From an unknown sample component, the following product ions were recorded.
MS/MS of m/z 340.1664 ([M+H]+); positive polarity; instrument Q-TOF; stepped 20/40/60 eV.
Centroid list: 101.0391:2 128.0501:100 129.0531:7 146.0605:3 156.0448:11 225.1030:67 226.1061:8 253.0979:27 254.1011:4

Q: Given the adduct [M+H]+, what is the neutral mass? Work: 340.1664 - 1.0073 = 339.1591 Da.
Entry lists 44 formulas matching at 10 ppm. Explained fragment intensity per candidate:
C10H23FN7O3P +2.1 ppm, 88%
C19H21N3O3 +2.5 ppm, 92%
C14H22ClN7O +5.0 ppm, 58%
C13H22N7O2P +5.5 ppm, 92%
C12H18FN9O2 +7.0 ppm, 92%
Tied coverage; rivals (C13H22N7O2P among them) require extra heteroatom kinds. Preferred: C19H21N3O3, +2.5 ppm, RDBE 11.
Interpreting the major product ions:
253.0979 C15H13N2O2+, loss of morpholine (C4H9NO)
225.1030 C14H13N2O+, loss of C5H9NO2
156.0448 C10H6NO+, loss of C9H16N2O2
128.0501 C9H6N+, loss of C10H16N2O3
Fragment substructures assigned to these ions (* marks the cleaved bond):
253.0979 *C(=O)C1CCCN1C(=O)c1nccc2ccccc12
225.1030 *C1CCCN1C(=O)c1nccc2ccccc12
156.0448 *C(=O)c1nccc2ccccc12
128.0501 *c1nccc2ccccc12
Output: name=1-[2-(morpholine-4-carbonyl)pyrrolidine-1-carbonyl]isoquinoline; formula=C19H21N3O3; smiles=c1cc2ccccc2c(C(=O)N2CCCC2C(=O)N2CCOCC2)n1
Note: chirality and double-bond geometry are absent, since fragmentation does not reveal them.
